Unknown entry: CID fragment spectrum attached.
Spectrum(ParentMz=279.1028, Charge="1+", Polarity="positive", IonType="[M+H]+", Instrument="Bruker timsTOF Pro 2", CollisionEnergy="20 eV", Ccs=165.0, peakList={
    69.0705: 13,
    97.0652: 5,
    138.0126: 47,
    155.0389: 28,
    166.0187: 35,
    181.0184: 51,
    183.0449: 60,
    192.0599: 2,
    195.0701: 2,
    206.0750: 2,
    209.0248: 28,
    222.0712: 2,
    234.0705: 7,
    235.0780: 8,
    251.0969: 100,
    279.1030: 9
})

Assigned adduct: [M+H]+. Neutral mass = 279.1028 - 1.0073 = 278.0955 Da.
Mass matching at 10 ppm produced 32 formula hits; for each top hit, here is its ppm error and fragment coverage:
C6H17F2N4O4P -0.1 ppm, 64%
C11H20ClN2O2P +1.6 ppm, 79%
C11H14N6OS +2.0 ppm, 96%
C10H16ClFN4O2 +3.4 ppm, 66%
Of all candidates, C11H14N6OS explains the product ions best (+2.0 ppm, RDBE 8).
What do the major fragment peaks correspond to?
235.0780 C9H11N6S+, loss of C2H4O
209.0248 C6H5N6OS+, loss of C5H10
183.0449 C5H7N6S+, loss of C6H8O
166.0187 C5H4N5S+, loss of C6H11NO
69.0705 C5H9+, loss of C6H6N6OS
Which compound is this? 2-cyclopropyl-N-{[4-(2H-1,2,3,4-tetrazol-5-yl)-1,3-thiazol-2-yl]methyl}propanamide, C11H14N6OS, SMILES CC(C(=O)NCc1nc(-c2nn[nH]n2)cs1)C1CC1.
